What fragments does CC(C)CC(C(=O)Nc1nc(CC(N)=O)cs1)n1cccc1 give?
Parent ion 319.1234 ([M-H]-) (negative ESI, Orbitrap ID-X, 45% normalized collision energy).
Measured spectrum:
m/z:
113.017,204.113,276.117,41.014,41.998,57.975
I(rel):
1.00,0.30,0.13,0.03,0.03,0.02
